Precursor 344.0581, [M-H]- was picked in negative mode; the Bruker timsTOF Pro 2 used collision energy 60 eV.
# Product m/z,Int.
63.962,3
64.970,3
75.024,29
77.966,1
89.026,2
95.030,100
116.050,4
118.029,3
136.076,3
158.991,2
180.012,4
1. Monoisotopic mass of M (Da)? 345.0646
2. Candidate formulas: C10H9F6N5O2 (-1.9 ppm), C15H14F3NO3S (+2.1 ppm), C11H21Cl2N3O3S (-7.8 ppm), C8H15F4NO9 (-8.5 ppm), C15H20ClNO2S2 (+8.6 ppm); 100 CHNOPSFCl formulas within 10 ppm
3. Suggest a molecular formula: C15H14F3NO3S
4. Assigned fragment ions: 180.012 C8H6NO2S-; 136.076 C8H10NO-; 116.050 C8H6N-; 95.030 C6H4F-; 75.024 C6H3-
5. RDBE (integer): 8
6. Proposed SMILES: FC(F)Oc1cccc(C(C)NS(=O)(=O)c2ccccc2F)c1
7. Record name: N-{1-[3-(difluoromethoxy)phenyl]ethyl}-2-fluorobenzene-1-sulfonamide
